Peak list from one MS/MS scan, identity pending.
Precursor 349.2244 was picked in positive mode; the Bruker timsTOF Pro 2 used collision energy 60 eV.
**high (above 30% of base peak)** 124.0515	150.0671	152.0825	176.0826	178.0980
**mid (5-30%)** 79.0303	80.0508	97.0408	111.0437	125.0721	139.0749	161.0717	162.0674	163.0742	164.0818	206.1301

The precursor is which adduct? [M+H]+
What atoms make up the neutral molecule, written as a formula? C18H28N4O3
Suggested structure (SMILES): CCn1ccnc(N2CCC(NC(=O)C(C)OCC3CC3)CC2)c1=O
Which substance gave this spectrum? 2-(cyclopropylmethoxy)-N-[1-(4-ethyl-3-oxo-3,4-dihydropyrazin-2-yl)piperidin-4-yl]propanamide
